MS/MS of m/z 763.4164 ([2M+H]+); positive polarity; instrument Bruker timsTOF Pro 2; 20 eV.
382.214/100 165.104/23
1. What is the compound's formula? C22H27N3O3
2. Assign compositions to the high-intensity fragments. 382.214 C22H28N3O3+; 165.104 C9H13N2O+
3. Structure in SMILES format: CNC(=O)C(NC(=O)CNC(=O)c1ccc(C(C)(C)C)cc1)c1ccccc1
